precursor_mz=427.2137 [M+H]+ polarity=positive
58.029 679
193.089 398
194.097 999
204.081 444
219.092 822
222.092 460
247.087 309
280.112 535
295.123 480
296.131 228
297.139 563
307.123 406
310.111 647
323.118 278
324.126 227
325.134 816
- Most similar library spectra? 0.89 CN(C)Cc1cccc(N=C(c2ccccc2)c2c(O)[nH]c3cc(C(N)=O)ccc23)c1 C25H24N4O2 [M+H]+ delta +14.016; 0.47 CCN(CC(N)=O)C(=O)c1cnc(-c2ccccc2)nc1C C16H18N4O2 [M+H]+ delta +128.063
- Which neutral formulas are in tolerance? C21H29F3N4S (-0.2 ppm), C26H26N4O2 (+2.0 ppm), C18H27F5N4O2 (+2.4 ppm), C11H30F3N8O4P (-3.6 ppm); 57 CHNOPSFCl formulas within 5 ppm
- Which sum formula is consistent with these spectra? C26H26N4O2
- Proposed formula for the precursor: C26H27N4O2+
- Top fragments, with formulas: 325.134 C22H17N2O+; 310.111 C21H14N2O+; 297.139 C21H17N2+; 295.123 C21H15N2+; 219.092 C15H11N2+; 204.081 C15H10N+; 194.097 C14H12N+; 58.029 C2H4NO+
- Proposed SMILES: CNC(=O)c1ccc2c(C(=Nc3cccc(CN(C)C)c3)c3ccccc3)c(O)[nH]c2c1
- Compound: MEK inhibitor
- MS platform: Orbitrap ID-X
- Which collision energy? 60% (normalized)
